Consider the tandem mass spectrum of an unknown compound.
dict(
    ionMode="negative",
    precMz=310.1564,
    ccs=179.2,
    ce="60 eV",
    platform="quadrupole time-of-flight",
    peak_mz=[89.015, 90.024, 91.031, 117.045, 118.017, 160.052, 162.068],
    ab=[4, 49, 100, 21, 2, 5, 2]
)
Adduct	[M-H]-
Formula	C18H21N3O2
Smiles	CCN(C(=O)c1cc(C#N)c[nH]1)C(C)Cc1ccc(OC)cc1
